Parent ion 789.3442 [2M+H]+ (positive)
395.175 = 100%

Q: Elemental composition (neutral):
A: C18H26N4O4S
Q: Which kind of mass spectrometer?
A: Bruker timsTOF Pro 2
Q: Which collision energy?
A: 40 eV
Q: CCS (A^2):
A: 269.0
